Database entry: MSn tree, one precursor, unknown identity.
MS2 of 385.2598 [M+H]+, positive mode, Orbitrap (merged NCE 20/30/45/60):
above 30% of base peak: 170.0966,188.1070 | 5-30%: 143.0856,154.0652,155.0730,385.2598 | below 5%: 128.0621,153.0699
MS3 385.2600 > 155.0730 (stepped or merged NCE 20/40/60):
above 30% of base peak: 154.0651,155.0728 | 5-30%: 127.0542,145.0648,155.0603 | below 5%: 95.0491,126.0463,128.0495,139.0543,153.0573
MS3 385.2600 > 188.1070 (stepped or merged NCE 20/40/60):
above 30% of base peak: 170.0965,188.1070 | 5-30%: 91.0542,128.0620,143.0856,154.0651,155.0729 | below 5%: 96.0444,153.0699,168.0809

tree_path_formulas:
C22H33N4O2+ -(C11H24N3O2)-> C11H9N+
C22H33N4O2+ -(C10H19N3O)-> C12H14NO+
formula: C22H32N4O2
smiles: Cc1ccc(N2CCCC2)c(C(=O)NC2CCN(C3CCN(C)C3=O)CC2)c1
